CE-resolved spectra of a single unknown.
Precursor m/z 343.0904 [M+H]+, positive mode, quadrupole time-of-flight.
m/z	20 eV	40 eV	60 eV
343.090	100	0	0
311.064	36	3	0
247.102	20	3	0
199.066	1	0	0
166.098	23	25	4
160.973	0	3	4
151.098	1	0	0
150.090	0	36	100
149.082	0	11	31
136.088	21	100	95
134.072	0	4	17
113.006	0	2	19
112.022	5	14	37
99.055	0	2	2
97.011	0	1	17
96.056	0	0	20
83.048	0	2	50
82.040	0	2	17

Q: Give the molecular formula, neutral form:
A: C13H18N4O3S2
Q: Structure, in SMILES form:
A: COCc1nc2n(n1)CCCC2NS(=O)(=O)c1ccc(C)s1
